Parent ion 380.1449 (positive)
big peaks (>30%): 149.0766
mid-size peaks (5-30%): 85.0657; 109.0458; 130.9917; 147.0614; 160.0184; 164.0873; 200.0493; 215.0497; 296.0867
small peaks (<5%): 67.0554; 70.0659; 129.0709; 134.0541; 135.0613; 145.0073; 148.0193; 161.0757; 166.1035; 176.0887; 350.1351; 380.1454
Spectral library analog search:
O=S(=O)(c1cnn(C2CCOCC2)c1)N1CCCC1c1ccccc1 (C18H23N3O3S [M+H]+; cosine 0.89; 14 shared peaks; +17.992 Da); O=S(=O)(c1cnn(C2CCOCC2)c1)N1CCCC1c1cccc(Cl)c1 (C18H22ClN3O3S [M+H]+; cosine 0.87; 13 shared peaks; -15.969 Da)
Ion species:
[M+H]+
Possible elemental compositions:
C18H22FN3O3S (+2.7 ppm), C16H19F2N7S (-3.8 ppm), C13H22F5N3O2S (+6.2 ppm); 109 CHNOPSFCl formulas within 10 ppm
Based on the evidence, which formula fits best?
C18H22FN3O3S
Can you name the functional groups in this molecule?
sulfonamide; benzene ring; pyrrolidine; pyrazole; aryl fluoride
Any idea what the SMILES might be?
n1cc(S(=O)(=O)N2CCCC2c2cccc(F)c2)cn1C1CCOCC1
What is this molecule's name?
4-{[2-(3-fluorophenyl)pyrrolidin-1-yl]sulfonyl}-1-(oxan-4-yl)-1H-pyrazole
Instrument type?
Bruker timsTOF Pro 2
CE:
40 eV
Collision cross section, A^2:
181.9
